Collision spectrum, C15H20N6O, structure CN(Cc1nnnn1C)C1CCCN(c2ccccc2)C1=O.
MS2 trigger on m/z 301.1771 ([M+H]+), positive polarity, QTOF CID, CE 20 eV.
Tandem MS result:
mass/charge  rel. int.
84.081  0.023
144.081  0.029
146.097  0.066
189.139  0.118
217.134  1.000
301.176  0.028
